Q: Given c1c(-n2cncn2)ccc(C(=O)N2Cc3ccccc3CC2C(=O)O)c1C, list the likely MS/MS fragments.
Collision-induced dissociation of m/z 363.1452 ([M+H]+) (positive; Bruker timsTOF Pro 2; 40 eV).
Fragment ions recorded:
131.0627   7
142.0659   10
158.0721   23
159.0638   34
160.0852   18
186.0671   59
188.0830   11
204.0778   67
215.0937   18
319.1564   100
335.1507   14
363.1467   26
